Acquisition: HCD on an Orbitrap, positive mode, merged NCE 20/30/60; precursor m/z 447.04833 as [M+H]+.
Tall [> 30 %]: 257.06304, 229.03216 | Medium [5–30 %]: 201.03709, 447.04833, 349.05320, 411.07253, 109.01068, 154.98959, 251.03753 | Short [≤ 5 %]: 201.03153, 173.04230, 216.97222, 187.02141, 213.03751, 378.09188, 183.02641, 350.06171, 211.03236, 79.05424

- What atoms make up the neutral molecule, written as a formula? C22H19ClO4S2
- Assign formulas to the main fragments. 411.07253 C22H19O4S2+, 257.06304 C15H13O2S+, 229.03216 C13H9O2S+, 201.03709 C12H9OS+, 109.01068 C6H5S+
- Which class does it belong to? Benzenesulfonyl compounds
- Connectivity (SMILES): CS(=O)(=O)c1ccc(C(=O)C2=C(Sc3ccccc3)C3CCC(C3)C2=O)c(Cl)c1
- Molecule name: Benzobicyclon
